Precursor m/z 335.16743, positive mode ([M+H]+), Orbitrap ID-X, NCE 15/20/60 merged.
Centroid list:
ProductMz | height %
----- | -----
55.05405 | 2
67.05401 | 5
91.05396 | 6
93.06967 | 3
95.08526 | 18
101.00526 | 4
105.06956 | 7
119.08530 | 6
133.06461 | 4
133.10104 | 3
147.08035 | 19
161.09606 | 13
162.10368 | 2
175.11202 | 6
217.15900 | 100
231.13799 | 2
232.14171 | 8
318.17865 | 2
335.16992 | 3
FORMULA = C19H26O3S
RDBE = 7
GROUPS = ester, ketone, thioether
SMILES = CSC=CC(=O)OC1CCC2=CC(=O)C(=C(C)C)CC2(C)C1C
NAME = Ues7BS5jmk
REPORTED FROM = Petasites hybridus
